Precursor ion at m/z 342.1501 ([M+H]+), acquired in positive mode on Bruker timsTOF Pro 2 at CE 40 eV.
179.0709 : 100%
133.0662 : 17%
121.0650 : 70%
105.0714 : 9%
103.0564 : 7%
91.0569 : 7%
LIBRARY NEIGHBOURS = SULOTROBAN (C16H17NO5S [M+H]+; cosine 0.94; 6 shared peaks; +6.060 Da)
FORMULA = C17H21F2NO4
GROUPS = carboxylic acid; amide; benzene ring
SMILES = CC(NC(=O)C1CCC(F)(F)CC1)c1ccc(OCC(=O)O)cc1
